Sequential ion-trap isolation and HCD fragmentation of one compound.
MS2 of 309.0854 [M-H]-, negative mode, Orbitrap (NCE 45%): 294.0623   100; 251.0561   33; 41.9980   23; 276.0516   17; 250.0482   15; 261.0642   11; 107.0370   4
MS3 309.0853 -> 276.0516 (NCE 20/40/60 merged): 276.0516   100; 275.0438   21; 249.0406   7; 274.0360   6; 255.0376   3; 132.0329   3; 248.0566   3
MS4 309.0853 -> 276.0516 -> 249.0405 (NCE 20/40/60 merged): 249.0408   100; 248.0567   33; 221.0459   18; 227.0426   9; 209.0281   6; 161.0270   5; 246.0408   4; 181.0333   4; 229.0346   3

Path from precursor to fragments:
C15H12F3N2O2- -(CH5O)-> C14H7F3N2O- -(CHN)-> C13H6F3NO-
Formula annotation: C15H13F3N2O2. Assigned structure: COc1ccc(Nc2cccc(C(F)(F)F)c2)c(C(N)=O)c1.
